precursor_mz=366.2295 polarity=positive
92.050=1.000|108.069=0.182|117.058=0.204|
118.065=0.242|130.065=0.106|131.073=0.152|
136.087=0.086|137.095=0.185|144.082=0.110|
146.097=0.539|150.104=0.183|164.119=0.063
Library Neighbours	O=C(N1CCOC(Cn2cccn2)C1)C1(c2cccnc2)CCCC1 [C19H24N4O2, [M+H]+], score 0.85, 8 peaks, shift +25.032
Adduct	[M+H]+
Neutral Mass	365.2216
Candidate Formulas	C21H27N5O (+1.8 ppm), C21H35NS2 (+3.1 ppm), C17H35NO5S (-3.8 ppm), C15H29F2N5O3 (-4.4 ppm), C21H32FNOS (+9.2 ppm); 24 CHNOPSFCl formulas within 10 ppm
Formula	C21H27N5O
Fragments	146.097 C10H12N+; 137.095 C9H13O+; 118.065 C8H8N+; 117.058 C8H7N+; 92.050 C6H6N+
Smiles	Cc1cc(N2CCN(C(=O)C3(c4cccnc4)CCCC3)CC2)nc(C)n1
Instrument	Bruker timsTOF Pro 2
Collision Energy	60 eV
Ccs	183.1
